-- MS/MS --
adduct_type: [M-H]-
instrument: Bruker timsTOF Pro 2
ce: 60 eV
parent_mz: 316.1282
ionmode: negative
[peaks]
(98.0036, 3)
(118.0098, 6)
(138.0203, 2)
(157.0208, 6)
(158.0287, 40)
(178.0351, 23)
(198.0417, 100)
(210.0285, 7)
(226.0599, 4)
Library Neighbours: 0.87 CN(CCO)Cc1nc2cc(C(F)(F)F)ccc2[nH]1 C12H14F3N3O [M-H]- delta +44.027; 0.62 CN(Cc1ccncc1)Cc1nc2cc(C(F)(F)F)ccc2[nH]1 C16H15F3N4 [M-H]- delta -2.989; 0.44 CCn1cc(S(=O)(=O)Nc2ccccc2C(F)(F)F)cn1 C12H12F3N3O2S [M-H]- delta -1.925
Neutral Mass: 317.1351
Candidate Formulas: C9H24FN5O2S2 (-0.2 ppm), C14H18F3N3O2 (+1.2 ppm), C10H20N7O3P (-3.3 ppm), C9H19ClF3N7 (+3.8 ppm), C7H15F4N9O (+6.0 ppm); 38 CHNOPSFCl formulas within 10 ppm
Formula: C14H18F3N3O2
Precursor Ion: C14H17F3N3O2-
Fragments: 198.0417 C9H5F3N2-, 178.0351 C9H4F2N2-, 158.0287 C9H3FN2-
Groups: methoxy; tertiary amine; benzene ring; imidazole; trifluoromethyl
Smiles: c1cc2[nH]c(CN(C)CC(OC)OC)nc2cc1C(F)(F)F
Name: (2,2-dimethoxyethyl)(methyl){[5-(trifluoromethyl)-1H-1,3-benzodiazol-2-yl]methyl}amine
